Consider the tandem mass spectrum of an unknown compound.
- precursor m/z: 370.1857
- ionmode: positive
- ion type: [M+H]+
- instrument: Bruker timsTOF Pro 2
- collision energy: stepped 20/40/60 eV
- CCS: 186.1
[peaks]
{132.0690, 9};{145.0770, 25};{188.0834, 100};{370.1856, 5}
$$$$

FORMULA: C17H22F3N5O
SMILES: CC(N1CCN(C(=O)NCCc2cn3ccccc3n2)CC1)C(F)(F)F
